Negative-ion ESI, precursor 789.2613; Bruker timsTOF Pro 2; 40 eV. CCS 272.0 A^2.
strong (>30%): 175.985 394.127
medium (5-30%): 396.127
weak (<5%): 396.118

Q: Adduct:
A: [2M-H]-
Q: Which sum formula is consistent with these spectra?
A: C18H25N3O3S2
Q: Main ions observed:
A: 175.985 C5H6NO2S2-
Q: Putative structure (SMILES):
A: CCc1ccc(C(CNC(=O)c2sc(S(N)(=O)=O)cc2C)N(C)C)cc1
